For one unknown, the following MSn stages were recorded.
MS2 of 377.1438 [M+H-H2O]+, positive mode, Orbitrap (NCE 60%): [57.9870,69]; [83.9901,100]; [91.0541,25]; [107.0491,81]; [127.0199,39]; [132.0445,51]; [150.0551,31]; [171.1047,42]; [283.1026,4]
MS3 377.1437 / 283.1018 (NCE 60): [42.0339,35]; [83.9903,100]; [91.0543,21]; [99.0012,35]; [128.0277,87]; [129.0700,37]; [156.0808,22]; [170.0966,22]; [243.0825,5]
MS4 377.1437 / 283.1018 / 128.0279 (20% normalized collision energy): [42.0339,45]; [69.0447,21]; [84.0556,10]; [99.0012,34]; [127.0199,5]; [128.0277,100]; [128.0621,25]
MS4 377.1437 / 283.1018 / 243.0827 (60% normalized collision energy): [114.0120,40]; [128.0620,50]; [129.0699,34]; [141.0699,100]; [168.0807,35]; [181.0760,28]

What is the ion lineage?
C21H21N4OS+, minus C6H6O gives C15H15N4S+, minus C11H9N gives C4H6N3S+
C21H21N4OS+, minus C6H6O gives C15H15N4S+, minus C2H2N gives C13H13N3S+
Formula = C21H22N4O2S
Smiles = Nn1c(COc2ccccc2)nnc1SCC(=O)c1ccc2c(c1)CCCC2
